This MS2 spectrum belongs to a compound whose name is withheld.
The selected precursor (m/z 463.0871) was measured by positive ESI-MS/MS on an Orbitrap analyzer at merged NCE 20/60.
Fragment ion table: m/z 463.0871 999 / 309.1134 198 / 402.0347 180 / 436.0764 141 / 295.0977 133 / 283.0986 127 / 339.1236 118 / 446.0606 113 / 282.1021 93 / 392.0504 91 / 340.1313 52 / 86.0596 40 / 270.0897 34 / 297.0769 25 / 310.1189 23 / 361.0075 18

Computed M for [M+H]+: 463.0871 - 1.0073 = 462.0798
Allowing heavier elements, C22H19BrN6O fits at -1.2 ppm (RDBE 16).
What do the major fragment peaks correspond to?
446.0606 C22H17BrN5O+, loss of ammonia (H3N)
402.0347 C20H13BrN5+, loss of C2H7NO
392.0504 C19H15BrN5+, loss of C3H5NO
283.0986 C18H11N4+, loss of C4H9BrN2O
86.0596 C4H8NO+, loss of C18H12BrN5
Annotated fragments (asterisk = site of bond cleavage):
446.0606 *c1ncnc2nc(-c3ccc(N4CCOCC4)nc3)cc(-c3cccc(Br)c3)c12
86.0596 *N1CCOCC1
Output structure c1cc(-c2cc(-c3cccc(Br)c3)c3c(N)ncnc3n2)cnc1N1CCOCC1, formula C22H19BrN6O.
Which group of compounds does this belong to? Pyridines and derivatives / Bipyridines and oligopyridines
